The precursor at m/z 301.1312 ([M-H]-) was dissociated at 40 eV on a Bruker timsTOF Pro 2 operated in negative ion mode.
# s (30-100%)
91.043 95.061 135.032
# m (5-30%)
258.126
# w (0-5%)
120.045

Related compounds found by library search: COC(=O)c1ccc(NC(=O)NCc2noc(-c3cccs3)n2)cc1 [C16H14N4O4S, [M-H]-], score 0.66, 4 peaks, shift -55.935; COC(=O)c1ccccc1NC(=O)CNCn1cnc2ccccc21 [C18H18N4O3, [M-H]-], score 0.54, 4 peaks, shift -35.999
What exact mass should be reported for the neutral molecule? 302.1379
Which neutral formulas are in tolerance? C10H21F3N4OS (-1.1 ppm), C15H18N4O3 (+1.9 ppm), C12H24F2O4S (+7.1 ppm); 32 CHNOPSFCl formulas within 10 ppm
Which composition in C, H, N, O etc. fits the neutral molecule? C15H18N4O3
Annotate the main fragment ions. 258.126 C14H16N3O2-; 95.061 C5H7N2-; 91.043 C6H5N-
Annotated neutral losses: CHNO (isocyanic acid) to 258.126
In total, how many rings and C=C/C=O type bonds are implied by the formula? 9
Deduced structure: Cc1cc(C)n(CCOC(=O)c2ccc(NC(N)=O)cc2)n1
Identified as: 2-(3,5-dimethyl-1H-pyrazol-1-yl)ethyl 4-(carbamoylamino)benzoate
